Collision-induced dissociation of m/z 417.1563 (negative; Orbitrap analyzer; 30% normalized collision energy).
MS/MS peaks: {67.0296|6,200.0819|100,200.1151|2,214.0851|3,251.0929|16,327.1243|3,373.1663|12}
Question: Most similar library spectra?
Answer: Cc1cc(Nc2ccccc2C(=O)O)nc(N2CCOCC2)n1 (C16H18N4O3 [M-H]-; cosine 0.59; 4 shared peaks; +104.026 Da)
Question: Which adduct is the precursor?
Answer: [M-H]-
Question: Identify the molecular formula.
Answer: C23H22N4O4
Question: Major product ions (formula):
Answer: 373.1663 C22H21N4O2-; 327.1243 C20H15N4O-; 251.0929 C14H11N4O-; 200.0819 C11H10N3O-; 67.0296 C3H3N2-
Question: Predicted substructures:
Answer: carboxylic acid, amide, benzene ring, pyrazole
Question: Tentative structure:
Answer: CCOc1ccccc1C1C=C(C(=O)O)Nc2c(C(=O)Nc3cccc(C)c3)cnn21
